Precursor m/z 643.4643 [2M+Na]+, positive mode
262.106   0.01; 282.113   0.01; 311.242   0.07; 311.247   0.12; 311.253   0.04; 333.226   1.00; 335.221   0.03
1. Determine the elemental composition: C16H30N4O2
2. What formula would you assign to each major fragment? 333.226 C16H30N4NaO2+
3. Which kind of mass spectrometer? Bruker timsTOF Pro 2
4. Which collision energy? 20 eV
5. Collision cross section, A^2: 250.8
